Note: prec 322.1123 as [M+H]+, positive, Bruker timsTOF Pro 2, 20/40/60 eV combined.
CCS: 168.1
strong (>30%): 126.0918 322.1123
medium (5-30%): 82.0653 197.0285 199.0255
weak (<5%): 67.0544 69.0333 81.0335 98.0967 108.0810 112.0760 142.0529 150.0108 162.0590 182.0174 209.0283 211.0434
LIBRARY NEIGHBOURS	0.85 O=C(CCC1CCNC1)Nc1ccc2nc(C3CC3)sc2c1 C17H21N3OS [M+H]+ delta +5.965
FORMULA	C16H17ClFN3O
PRECURSOR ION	C16H18ClFN3O+
SMILES	CN1CCC(CNc2ccnc3c(F)cc(Cl)cc23)CC1=O
